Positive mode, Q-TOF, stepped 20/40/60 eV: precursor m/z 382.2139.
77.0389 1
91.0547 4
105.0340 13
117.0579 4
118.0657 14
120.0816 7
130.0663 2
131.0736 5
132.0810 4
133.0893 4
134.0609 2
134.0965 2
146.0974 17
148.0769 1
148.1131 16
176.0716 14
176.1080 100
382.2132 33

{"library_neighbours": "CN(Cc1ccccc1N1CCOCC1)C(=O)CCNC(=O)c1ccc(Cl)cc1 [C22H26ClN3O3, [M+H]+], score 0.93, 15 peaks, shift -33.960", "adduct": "[M+H]+", "candidate_formulas": "C12H28FN9O2S (-1.2 ppm), C22H27N3O3 (+3.6 ppm), C17H33FNO5P (-3.7 ppm), C17H28ClN7O (+5.9 ppm); 50 CHNOPSFCl formulas within 10 ppm", "formula": "C22H27N3O3", "precursor_ion": "C22H28N3O3+", "diagnostic_ions": "105.0340 = benzoyl, 91.0547 = benzyl/tropylium", "groups": "amide; aniline nitrogen; benzene ring; morpholine", "smiles": "CN(Cc1ccccc1N1CCOCC1)C(=O)CCNC(=O)c1ccccc1"}
